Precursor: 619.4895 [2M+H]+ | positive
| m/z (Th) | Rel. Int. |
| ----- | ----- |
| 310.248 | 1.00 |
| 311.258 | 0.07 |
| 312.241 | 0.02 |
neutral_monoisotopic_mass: 309.2416. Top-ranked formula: C17H31N3O2. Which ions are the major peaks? 310.248 C17H32N3O2+. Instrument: Bruker timsTOF Pro 2. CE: 20 eV. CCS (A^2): 258.6.
